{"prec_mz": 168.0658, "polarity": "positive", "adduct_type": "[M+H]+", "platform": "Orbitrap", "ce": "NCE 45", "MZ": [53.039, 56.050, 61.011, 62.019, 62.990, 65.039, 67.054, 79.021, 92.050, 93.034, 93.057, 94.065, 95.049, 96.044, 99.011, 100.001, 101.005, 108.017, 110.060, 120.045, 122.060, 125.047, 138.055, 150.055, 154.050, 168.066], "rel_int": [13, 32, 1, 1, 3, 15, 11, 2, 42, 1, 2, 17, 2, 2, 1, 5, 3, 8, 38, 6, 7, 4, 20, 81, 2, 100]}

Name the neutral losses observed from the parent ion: H2O (water) to 150.055; CH2O (formaldehyde) to 138.055. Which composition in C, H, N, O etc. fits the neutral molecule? C8H9NO3. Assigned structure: Cc1ccc(C(=O)O)c(=O)n1C.
